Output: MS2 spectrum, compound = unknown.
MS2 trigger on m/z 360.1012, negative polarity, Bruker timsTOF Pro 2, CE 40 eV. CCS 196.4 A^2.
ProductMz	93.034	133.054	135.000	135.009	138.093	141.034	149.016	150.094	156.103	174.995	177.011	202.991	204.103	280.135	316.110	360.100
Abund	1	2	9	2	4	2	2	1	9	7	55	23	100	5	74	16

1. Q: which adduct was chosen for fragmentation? [M-H]-
2. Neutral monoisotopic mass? 361.1081
3. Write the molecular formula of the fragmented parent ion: C19H19ClNO4-
4. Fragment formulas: 316.110 C18H19ClNO2-, 204.103 C12H14NO2-, 177.011 C10H6ClO-
5. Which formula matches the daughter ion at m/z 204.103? C12H14NO2-
6. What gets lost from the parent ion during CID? CO2 (carbon dioxide) to 316.110
7. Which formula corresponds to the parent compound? C19H20ClNO4
8. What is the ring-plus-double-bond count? 10
9. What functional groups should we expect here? carboxylic acid, amide, benzene ring, piperidine, furan, aryl chloride
10. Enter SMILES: O=C(O)CCC1CCCN(C(=O)c2ccc(-c3ccccc3Cl)o2)C1
